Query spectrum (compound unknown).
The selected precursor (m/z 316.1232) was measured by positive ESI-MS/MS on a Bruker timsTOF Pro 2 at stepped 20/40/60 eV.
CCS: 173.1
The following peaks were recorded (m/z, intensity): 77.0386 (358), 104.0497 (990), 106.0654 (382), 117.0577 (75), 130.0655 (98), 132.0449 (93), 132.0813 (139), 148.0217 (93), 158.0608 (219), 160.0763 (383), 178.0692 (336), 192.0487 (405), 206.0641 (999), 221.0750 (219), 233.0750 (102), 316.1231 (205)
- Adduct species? [M+H]+
- Empirical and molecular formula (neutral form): C15H17N5OS
- Compound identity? 3-{[(1-cyclopropyl-1H-1,2,3,4-tetrazol-5-yl)methyl]sulfanyl}-1-phenylpyrrolidin-2-one
- Structure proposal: O=C1C(SCc2nnnn2C2CC2)CCN1c1ccccc1
